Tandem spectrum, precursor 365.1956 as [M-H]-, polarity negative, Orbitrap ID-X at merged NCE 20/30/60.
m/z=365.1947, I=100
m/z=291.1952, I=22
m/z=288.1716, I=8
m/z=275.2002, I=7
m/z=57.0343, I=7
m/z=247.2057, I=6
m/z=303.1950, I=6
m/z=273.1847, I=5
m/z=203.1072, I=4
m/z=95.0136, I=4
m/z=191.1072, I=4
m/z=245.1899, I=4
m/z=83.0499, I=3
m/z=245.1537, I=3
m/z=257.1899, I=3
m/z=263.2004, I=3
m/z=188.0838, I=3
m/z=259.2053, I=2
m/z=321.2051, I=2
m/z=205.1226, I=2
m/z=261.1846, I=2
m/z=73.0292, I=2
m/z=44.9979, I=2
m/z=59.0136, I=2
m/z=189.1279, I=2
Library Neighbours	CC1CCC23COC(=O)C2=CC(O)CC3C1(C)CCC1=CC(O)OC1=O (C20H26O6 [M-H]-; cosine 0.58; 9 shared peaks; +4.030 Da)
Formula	C20H30O6
Smiles	C12(CO1)C(O)C(O)CC1C(C)(CCC3=CC(=O)OC3O)C(C)CCC12C
